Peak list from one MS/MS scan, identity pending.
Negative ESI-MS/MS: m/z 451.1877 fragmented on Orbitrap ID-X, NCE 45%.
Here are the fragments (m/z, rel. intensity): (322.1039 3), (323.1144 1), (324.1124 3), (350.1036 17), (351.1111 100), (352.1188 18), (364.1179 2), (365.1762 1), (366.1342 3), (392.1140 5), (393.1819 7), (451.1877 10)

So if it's [M-H]-, the molecule itself is 451.1877 + 1.0073 = 452.1950 Da.
103 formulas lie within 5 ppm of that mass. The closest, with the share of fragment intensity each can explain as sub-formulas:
C25H28N2O6 +0.5 ppm, 97%
C23H30F2N2O3S +1.0 ppm, 97%
C17H32N4O8S +2.0 ppm, 97%
C26H24N6O2 -2.4 ppm, 94%
Explained-intensity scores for C26H24N6O2 and C25H28N2O6 are indistinguishable; the molecular formula is C26H24N6O2 (-2.4 ppm, RDBE 18).
Which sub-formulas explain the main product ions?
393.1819 C24H21N6-, loss of C2H2O2
392.1140 C23H14N5O2-, loss of C3H9N
352.1188 C21H14N5O-, loss of C5H9NO
350.1036 C21H12N5O-, loss of C5H11NO
Which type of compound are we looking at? Organoheterocyclic compounds > Diazanaphthalenes > Benzodiazines
Taken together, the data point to CC(C)NC(=O)COc1cccc(-c2nc(Nc3ccc4[nH]ncc4c3)c3ccccc3n2)c1 (C26H24N6O2).
